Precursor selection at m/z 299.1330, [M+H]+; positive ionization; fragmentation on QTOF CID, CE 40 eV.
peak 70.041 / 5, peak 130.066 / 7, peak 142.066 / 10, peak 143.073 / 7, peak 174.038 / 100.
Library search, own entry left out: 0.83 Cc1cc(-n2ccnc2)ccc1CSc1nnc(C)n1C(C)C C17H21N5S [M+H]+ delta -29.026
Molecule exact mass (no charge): 298.1252
Which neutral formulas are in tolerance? C17H24Cl2 (+0.7 ppm), C16H18N4S (+1.7 ppm), C12H18N4O5 (-6.7 ppm), C10H23ClN4O2S (+9.1 ppm); 31 CHNOPSFCl formulas within 10 ppm
What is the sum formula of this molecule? C16H18N4S
Which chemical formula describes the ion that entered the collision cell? C16H19N4S+
Fragmentation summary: 174.038 C10H8NS+; 143.073 C10H9N+; 142.066 C10H8N+
Compound: 3-{[(4-tert-butyl-4H-1,2,4-triazol-3-yl)sulfanyl]methyl}quinoline
Compound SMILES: CC(C)(C)n1cnnc1SCc1cnc2ccccc2c1
